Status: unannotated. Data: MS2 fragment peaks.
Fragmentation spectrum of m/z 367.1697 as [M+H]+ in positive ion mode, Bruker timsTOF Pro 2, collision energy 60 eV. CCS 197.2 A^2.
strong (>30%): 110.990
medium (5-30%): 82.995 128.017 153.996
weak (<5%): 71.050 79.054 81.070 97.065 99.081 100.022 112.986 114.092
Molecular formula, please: C18H26N2O4S. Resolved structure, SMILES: CC(NC(=O)c1ccc(C(=O)NC(C)C2CCCO2)s1)C1CCCO1. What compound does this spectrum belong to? N2,N5-bis[1-(oxolan-2-yl)ethyl]thiophene-2,5-dicarboxamide.
